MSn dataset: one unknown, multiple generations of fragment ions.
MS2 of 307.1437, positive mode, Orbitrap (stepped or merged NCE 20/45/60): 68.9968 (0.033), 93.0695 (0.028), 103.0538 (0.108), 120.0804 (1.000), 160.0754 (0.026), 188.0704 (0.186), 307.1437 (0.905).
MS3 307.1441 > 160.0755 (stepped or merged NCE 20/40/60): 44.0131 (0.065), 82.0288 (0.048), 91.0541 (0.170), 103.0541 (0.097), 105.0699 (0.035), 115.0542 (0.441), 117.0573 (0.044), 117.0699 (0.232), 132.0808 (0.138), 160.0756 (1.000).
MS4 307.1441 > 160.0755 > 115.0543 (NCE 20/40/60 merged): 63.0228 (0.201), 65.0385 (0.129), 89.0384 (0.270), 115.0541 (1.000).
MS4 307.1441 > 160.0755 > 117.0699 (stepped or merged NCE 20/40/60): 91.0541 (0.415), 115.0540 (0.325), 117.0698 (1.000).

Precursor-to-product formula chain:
C19H19N2O2+ -(C9H9NO)-> C10H10NO+ -(CH3NO)-> C9H7+
C19H19N2O2+ -(C9H9NO)-> C10H10NO+ -(CHNO)-> C9H9+
- Precursor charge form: [M+H]+
- What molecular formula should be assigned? C19H18N2O2
- Structure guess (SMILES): c1ccc(C2COC(CC3=NC(c4ccccc4)CO3)=N2)cc1
